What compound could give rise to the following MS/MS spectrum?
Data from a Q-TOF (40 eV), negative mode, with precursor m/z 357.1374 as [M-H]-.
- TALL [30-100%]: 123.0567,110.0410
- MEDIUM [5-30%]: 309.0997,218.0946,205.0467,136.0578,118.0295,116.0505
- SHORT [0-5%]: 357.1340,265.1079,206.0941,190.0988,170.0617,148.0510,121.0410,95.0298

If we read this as [M-H]-, the neutral should be 357.1374 + 1.0073 = 358.1447 Da.
formula_candidates=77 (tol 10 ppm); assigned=C18H19FN4O3; error=+1.6 ppm; rdbe=11
Breaking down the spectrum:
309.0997 C16H13N4O3-, loss of C2H5F
136.0578 C8H7FN-, loss of C10H11N3O3
123.0567 C6H7N2O-, loss of C12H11FN2O2
121.0410 C6H5N2O-, loss of C12H13FN2O2
118.0295 C7H4NO-, loss of C11H14FN3O2
116.0505 C8H6N-, loss of C10H12FN3O3
110.0410 C6H5FN-, loss of C12H13N3O3
The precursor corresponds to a C18H19FN4O3 species with structure O=C(N)c1cc(C(=O)NC2CCCN(c3ccccc3F)C2=O)n(C)c1.
A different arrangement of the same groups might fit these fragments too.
